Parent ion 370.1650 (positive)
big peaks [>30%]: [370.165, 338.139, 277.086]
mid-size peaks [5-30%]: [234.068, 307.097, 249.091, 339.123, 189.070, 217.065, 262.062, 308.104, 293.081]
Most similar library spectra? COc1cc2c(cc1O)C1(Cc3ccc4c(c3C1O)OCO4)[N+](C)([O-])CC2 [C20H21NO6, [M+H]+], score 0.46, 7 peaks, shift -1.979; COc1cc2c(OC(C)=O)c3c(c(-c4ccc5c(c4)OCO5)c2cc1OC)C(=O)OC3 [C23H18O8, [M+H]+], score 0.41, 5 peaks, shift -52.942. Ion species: [M+H]+. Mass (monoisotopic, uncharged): 369.1576. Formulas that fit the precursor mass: C21H23NO5 (+0.3 ppm), C13H25ClFN5O4 (-0.5 ppm), C16H23F4NO4 (+3.8 ppm); 31 CHNOPSFCl formulas within 5 ppm. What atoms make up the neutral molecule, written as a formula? C21H23NO5. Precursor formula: C21H24NO5+. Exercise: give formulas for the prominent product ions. 338.139 C20H20NO4+, 307.097 C19H15O4+, 277.086 C18H13O3+, 249.091 C17H13O2+, 234.068 C16H10O2+. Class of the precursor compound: Benzazepines. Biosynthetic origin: Alkaloids / Tyrosine alkaloids. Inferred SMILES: COc1cc2c(cc1O)C1(OC)Cc3ccc4c(c3C1N(C)CC2)OCO4. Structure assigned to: Fumaritridine. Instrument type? Orbitrap ID-X. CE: stepped or merged NCE 20/30/60.
